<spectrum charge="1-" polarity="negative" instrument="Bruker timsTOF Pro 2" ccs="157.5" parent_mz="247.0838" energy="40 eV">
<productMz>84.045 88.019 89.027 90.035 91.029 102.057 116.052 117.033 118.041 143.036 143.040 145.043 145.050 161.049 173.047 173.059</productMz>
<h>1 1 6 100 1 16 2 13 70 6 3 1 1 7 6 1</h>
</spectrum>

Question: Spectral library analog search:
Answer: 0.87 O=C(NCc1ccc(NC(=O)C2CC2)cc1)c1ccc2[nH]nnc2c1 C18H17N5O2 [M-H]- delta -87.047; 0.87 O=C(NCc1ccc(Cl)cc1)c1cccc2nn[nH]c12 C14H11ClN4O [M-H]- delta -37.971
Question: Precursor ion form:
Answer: [M-H]-
Question: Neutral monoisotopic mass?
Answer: 248.0909
Question: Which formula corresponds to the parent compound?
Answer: C11H12N4O3
Question: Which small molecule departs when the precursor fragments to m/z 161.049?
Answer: C4H6O2
Question: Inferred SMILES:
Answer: O=C(O)CCCNC(=O)c1ccc2[nH]nnc2c1
Question: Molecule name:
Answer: 4-[(1H-1,2,3-benzotriazol-5-yl)formamido]butanoic acid
